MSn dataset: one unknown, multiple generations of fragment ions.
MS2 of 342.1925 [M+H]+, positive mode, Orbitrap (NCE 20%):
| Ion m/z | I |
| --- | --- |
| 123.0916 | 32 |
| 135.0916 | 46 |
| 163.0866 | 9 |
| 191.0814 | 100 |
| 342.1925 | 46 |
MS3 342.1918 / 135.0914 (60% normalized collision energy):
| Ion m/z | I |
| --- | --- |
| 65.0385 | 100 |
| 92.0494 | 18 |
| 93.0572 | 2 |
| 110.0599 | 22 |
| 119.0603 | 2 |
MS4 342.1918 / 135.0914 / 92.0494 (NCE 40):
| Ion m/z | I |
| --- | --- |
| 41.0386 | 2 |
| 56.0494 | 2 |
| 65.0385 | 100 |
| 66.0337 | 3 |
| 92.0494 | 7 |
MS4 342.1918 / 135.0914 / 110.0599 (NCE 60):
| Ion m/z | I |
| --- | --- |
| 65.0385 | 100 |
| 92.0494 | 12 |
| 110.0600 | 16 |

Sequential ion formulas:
C18H24N5O2+, minus C10H13N3O2 gives C8H11N2+, minus C2H5N gives C6H6N+
Question: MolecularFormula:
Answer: C18H23N5O2
Question: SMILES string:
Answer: CC(C(=O)NCc1cccnc1N(C)C)n1nc2c(cc1=O)CCC2
